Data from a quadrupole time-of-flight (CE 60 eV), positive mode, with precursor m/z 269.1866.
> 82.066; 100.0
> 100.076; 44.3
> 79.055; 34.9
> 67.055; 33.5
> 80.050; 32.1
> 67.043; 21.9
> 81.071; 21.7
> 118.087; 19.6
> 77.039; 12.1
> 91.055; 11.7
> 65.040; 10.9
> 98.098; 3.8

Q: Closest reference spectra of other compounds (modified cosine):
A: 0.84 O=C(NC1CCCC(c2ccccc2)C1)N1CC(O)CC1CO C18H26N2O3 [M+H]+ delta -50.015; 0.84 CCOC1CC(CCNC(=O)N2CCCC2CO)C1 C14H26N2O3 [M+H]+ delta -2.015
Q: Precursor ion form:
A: [M+H]+
Q: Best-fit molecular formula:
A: C14H24N2O3
Q: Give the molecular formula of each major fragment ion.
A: 100.076 C5H10NO+, 82.066 C5H8N+, 79.055 C6H7+
Q: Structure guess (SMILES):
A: C1(C(NC(=O)N2CC(O)CC2CO)C2CCC2)CC1
